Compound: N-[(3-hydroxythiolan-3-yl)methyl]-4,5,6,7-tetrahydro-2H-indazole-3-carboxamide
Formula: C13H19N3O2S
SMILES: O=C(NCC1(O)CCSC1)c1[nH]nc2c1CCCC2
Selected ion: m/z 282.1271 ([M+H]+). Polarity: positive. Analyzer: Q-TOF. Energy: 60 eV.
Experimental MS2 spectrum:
abundant, > 30 %: 99.0265 [C5H7S+],149.0715 [C8H9N2O+]. less abundant, 5–30 %: 77.0387,94.0653,121.0397 [C6H5N2O+]. low abundance, ≤ 5 %: 65.0391 [C5H5+],67.0541 [C5H7+],80.0494 [C5H6N+],91.0546,93.0573 [C6H7N+],97.0101 [C5H5S+],121.0760 [C7H9N2+].
CCS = 165.1
